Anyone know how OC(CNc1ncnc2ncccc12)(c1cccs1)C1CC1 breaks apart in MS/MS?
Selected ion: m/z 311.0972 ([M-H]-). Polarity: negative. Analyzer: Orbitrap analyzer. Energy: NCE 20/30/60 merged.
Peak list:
- 30-100%: 227.093 [C12H11N4O-]
- 5-30%: 82.996 [C4H3S-] 145.051 [C7H5N4-] 159.067 [C8H7N4-] 311.096 [C16H15N4OS-]
- 0-5%: 130.040 [C7H4N3-] 132.056 [C7H6N3-] 148.051
